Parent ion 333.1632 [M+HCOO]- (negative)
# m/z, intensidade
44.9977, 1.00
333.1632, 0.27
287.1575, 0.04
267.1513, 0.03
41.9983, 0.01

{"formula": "C14H22F2N2O2", "fragments": "287.1575 C14H21F2N2O2-", "neutral_losses": "CH2O2 (formic acid from the adduct) to 287.1575", "groups": "urea", "smiles": "O=C(NC1CCC(F)(F)CC1)NC1CC12CCOCC2", "name": "1-(4,4-difluorocyclohexyl)-3-{6-oxaspiro[2.5]octan-1-yl}urea", "instrument": "Orbitrap ID-X, MSn scans merged into one pseudo-MS2", "collision_energy": "merged NCE 15/20/40/60"}
